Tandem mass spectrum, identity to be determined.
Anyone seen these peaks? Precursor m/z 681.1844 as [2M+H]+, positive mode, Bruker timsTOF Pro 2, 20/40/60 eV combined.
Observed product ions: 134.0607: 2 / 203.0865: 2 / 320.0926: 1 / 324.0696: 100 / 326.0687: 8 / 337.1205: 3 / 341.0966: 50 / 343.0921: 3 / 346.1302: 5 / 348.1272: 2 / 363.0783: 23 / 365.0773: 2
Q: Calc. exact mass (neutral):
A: 340.0882
Q: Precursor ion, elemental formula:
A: C36H33N4O6S2+
Q: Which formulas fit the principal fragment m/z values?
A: 324.0696 C18H14NO3S+
Q: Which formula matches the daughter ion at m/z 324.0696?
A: C18H14NO3S+
Q: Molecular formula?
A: C18H16N2O3S
Q: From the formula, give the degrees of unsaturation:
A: 12
Q: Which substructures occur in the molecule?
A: amide; sulfonamide; benzene ring
Q: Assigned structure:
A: c1ccc(CNS(=O)(=O)c2cccc3ccccc23)cc1C(N)=O
